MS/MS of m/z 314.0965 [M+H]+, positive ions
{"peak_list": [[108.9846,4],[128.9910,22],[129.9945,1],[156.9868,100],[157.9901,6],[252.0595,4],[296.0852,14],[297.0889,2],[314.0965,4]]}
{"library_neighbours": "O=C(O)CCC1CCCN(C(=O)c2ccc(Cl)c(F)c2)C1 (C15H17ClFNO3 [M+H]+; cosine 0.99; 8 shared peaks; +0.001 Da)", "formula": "C15H17ClFNO3", "smiles": "O=C(O)CCC1CCCN(C(=O)c2cc(Cl)ccc2F)C1", "instrument": "Bruker timsTOF Pro 2", "collision_energy": "20/40/60 eV combined"}
